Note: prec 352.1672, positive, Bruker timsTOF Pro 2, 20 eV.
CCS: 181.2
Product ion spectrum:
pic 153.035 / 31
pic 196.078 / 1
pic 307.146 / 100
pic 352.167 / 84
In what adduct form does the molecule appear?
[M+H]+
List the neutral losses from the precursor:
CH3NO (formamide (or NH3 + CO)) to 307.146
Formula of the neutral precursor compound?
C17H22FN3O4
Predicted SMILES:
COc1ccc(F)cc1C(=O)N1CCN(C2(C(N)=O)CCOC2)CC1
Record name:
3-[4-(5-fluoro-2-methoxybenzoyl)piperazin-1-yl]oxolane-3-carboxamide
